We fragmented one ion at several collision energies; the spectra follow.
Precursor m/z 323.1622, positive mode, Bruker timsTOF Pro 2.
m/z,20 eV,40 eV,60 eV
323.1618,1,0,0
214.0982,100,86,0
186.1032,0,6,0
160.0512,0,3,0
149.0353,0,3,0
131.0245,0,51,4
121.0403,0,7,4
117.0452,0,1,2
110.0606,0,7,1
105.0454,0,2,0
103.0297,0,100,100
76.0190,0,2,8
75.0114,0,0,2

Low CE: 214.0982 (C12H12N3O+) most intense. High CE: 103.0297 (C6H3N2+) most intense.
Adduct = [M+H]+
Formula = C17H18N6O
Smiles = N#Cc1ccc(C(=O)N2CCCC2Cn2cc(C3CC3)nn2)nc1
Name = 6-[(2S)-2-[(4-cyclopropyl-1H-1,2,3-triazol-1-yl)methyl]pyrrolidine-1-carbonyl]pyridine-3-carbonitrile
